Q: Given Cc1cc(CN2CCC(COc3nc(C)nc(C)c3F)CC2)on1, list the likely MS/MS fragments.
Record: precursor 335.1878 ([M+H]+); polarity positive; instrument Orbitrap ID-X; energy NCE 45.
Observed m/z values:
68.0493[0.183] "C4H6N+"; 96.0442[0.753] "C5H6NO+"; 98.0963[0.230] "C6H12N+"; 110.0963[0.087] "C7H12N+"; 193.1334[1.000] "C11H17N2O+"; 225.1146[0.027]; 252.1506[0.034] "C13H19FN3O+"
